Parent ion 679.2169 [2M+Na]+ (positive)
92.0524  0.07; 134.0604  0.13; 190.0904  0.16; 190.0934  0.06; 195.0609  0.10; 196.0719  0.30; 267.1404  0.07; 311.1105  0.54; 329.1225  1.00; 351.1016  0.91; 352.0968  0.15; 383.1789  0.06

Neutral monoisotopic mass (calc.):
328.1136
Formula:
C17H14F2N4O
Annotated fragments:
311.1105 C17H13F2N4+; 134.0604 C8H8NO+
Q: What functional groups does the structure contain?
amide; benzene ring; pyridine; pyrazole; aryl fluoride
Which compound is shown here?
N-[3-(2,3-difluorophenyl)-1H-pyrazol-5-yl]-3-(pyridin-3-yl)propanamide
Assigned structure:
O=C(CCc1cccnc1)Nc1cc(-c2cccc(F)c2F)n[nH]1
Which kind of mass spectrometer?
Bruker timsTOF Pro 2
Which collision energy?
60 eV
Collision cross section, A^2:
254.0
